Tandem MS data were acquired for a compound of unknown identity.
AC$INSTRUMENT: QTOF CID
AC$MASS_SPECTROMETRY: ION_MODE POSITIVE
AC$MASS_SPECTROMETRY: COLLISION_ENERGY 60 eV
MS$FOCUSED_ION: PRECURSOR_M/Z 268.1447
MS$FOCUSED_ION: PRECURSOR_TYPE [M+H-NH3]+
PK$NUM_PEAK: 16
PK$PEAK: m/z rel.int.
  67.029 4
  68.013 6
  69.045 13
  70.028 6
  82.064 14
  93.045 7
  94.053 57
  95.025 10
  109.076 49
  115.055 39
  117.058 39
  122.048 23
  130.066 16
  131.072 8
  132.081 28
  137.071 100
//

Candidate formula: C16H20N4O. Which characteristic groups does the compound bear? amide, primary amine, benzene ring, imidazole. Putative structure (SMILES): CC(C)c1nc(C(=O)NC2Cc3ccccc3C2N)c[nH]1.
